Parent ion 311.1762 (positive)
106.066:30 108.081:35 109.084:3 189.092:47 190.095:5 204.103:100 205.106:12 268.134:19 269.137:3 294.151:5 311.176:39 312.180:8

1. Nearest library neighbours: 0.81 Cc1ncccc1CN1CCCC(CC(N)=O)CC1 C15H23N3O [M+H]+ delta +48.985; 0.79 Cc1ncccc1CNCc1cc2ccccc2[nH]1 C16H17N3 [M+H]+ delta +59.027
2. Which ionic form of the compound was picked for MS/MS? [M+H]+
3. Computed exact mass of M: 310.1681
4. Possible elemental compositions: C12H22N8S (+0.4 ppm), C11H24ClFN6O (+1.6 ppm), C19H22N2O2 (+2.6 ppm), C14H23ClN6 (+5.3 ppm), C14H22F4N2O (+6.8 ppm); 25 CHNOPSFCl formulas within 10 ppm
5. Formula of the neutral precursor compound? C19H22N2O2
6. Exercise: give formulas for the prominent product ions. 294.151 C19H20NO2+; 204.103 C12H14NO2+; 189.092 C12H13O2+; 108.081 C7H10N+; 106.066 C7H8N+
7. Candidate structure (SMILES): CC(NCc1cccnc1C)c1oc2ccc(OC)cc2c1C
8. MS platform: Bruker timsTOF Pro 2
9. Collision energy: 20 eV
10. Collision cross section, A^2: 168.3
